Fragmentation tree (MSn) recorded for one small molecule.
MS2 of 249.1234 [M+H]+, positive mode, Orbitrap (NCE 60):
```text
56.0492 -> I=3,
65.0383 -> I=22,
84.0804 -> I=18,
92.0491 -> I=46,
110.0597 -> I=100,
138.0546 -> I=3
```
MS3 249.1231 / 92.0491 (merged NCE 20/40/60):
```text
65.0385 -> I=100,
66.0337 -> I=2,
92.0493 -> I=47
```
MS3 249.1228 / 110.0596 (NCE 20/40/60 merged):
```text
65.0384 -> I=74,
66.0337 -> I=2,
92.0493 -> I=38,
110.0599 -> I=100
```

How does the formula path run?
C13H17N2O3+, minus C7H11NO3 gives C6H6N+
C13H17N2O3+, minus C7H9NO2 gives C6H8NO+
{"formula": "C13H16N2O3", "smiles": "C1CCCC(C(=O)O)N1C(=O)c1cccc(C)n1"}
